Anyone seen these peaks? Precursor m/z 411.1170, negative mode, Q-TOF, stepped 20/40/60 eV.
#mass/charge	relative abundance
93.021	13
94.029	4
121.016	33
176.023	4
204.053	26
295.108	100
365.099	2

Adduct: [M+HCOO]-
Formula: C18H17F3N2O3
Groups: amide; alcohol; benzene ring; pyridine; pyrrolidine; trifluoromethyl
Smiles: N1(C(=O)c2ccc(OCc3ccccc3)nc2)CCC(O)(C(F)(F)F)C1
